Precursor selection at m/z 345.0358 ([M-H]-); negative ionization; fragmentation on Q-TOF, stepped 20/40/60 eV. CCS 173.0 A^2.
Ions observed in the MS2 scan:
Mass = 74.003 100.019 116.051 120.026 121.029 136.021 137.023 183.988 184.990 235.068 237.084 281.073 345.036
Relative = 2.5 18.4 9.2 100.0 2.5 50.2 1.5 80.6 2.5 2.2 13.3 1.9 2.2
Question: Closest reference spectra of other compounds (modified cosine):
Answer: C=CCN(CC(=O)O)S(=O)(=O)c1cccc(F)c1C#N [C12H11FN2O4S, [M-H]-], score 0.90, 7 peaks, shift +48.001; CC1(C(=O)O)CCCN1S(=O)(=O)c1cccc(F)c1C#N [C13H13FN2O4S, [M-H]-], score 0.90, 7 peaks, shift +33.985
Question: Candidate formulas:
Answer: C16H11FN2O4S (+2.1 ppm), C11H18Cl2FN2O3P (+4.2 ppm), C16H11F5OS (-5.8 ppm), C11H15ClF3N2O3P (-8.7 ppm); 136 CHNOPSFCl formulas within 10 ppm
Question: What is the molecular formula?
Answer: C16H11FN2O4S
Question: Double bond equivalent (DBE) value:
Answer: 12
Question: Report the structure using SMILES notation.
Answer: N1(S(=O)(=O)c2ccc(C#N)c(F)c2)c2ccccc2CC1C(=O)O
